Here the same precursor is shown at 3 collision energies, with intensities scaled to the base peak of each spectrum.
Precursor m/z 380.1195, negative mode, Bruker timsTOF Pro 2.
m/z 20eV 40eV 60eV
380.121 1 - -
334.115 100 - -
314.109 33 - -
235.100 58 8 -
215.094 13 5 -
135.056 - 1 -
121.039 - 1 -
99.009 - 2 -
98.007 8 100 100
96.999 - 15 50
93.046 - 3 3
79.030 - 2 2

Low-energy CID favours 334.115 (C15H17FN5OS-), whereas high-energy CID favours 98.007 (C4H4NS-).
ADDUCT	[M+HCOO]-
FORMULA	C15H18FN5OS
SMILES	C(c1cncnc1)N1CC(F)CC1CNC(=O)Nc1ccsc1
